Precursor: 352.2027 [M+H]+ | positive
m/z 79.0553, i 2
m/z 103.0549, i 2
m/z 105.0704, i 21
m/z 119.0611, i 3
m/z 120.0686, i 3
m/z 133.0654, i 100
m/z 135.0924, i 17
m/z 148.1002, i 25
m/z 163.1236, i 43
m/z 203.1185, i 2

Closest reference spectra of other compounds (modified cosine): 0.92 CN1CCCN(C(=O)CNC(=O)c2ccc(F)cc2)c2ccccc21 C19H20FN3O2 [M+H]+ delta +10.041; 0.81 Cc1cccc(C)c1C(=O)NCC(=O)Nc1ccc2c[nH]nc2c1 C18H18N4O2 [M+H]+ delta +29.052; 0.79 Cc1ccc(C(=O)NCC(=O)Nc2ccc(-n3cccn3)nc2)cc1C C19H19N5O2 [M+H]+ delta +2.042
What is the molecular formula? C21H25N3O2
Label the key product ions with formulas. 163.1236 C10H15N2+; 148.1002 C9H12N2+; 135.0924 C8H11N2+; 133.0654 C9H9O+; 105.0704 C8H9+
Deduced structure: c1(C)cc(C)cc(C(=O)NCC(=O)N2CCCN(C)c3ccccc32)c1
So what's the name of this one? 3,5-dimethyl-N-[2-(5-methyl-2,3,4,5-tetrahydro-1H-1,5-benzodiazepin-1-yl)-2-oxoethyl]benzamide
Instrument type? Bruker timsTOF Pro 2
CE: 40 eV
CCS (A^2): 188.8
